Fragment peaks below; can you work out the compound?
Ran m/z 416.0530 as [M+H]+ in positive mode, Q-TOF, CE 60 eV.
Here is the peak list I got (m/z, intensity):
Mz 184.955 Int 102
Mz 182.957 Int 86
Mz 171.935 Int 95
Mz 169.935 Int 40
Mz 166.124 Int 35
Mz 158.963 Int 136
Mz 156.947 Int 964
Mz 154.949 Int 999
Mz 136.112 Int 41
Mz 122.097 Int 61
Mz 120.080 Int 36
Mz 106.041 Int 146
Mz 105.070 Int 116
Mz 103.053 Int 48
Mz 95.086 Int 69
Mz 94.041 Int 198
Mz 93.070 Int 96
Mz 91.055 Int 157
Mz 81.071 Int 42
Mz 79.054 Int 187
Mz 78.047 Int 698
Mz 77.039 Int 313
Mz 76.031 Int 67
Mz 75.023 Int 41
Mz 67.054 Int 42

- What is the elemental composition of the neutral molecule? C17H22BrNO4S
- Structure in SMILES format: COc1ccc(Br)cc1S(=O)(=O)N1CC2(CCOCC2)C1C1CC1
- Which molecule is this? 2-(5-bromo-2-methoxybenzenesulfonyl)-1-cyclopropyl-7-oxa-2-azaspiro[3.5]nonane
